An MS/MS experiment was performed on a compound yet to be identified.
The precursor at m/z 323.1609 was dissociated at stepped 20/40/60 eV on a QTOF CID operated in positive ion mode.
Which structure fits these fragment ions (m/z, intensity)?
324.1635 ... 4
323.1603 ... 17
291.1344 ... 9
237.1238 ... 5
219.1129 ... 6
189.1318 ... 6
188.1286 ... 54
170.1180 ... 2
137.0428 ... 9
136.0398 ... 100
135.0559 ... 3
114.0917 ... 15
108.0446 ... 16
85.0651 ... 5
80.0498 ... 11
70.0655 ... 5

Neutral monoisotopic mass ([M+H]+): 323.1609 - 1.0073 = 322.1536 Da
Exam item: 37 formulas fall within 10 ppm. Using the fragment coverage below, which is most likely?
C16H22N2O5 +2.3 ppm, 92%
C14H19FN6O2 -5.4 ppm, 65%
C15H23N4O2P -7.0 ppm, 65%
Top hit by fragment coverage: C16H22N2O5 [+2.3 ppm, RDBE 7]
Which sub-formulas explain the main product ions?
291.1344 C15H19N2O4+, loss of methanol (CH4O)
219.1129 C12H15N2O2+, loss of C4H8O3
188.1286 C9H18NO3+, loss of C7H5NO2
136.0398 C7H6NO2+, loss of C9H17NO3
114.0917 C6H12NO+, loss of C10H11NO4
108.0446 C6H6NO+, loss of C10H17NO4
80.0498 C5H6N+, loss of C11H17NO5
Product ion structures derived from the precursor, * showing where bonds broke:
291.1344 *C(=O)CCN(CC1CCCO1)C(=O)c1ccc(C)[nH]c1=O
188.1286 *N(CCC(=O)OC)CC1CCCO1
136.0398 *C(=O)c1ccc(C)[nH]c1=O
114.0917 *CN(*)CC1CCCO1
What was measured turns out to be O=c1[nH]c(C)ccc1C(=O)N(CCC(=O)OC)CC1CCCO1, i.e. C16H22N2O5.
